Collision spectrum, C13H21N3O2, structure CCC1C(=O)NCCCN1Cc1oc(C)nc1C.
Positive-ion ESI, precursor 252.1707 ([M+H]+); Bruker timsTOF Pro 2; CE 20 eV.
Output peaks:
m/z (Th) | Intensity | label
--- | --- | ---
70.0660 | 2 | C4H8N+
72.0817 | 5 | C4H10N+
84.0816 | 9 | C5H10N+
98.0609 | 4 | C5H8NO+
110.0608 | 37 | C6H8NO+
115.1235 | 3 | C6H15N2+
127.1236 | 100 | C7H15N2+
143.1185 | 2 | C7H15N2O+
155.1185 | 14 | C8H15N2O+
252.1717 | 2 | C13H22N3O2+
Ion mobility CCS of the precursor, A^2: 158.3
